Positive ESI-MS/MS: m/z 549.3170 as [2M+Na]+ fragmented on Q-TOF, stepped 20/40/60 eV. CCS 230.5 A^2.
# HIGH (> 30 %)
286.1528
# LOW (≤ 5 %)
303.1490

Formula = C14H21N3O2
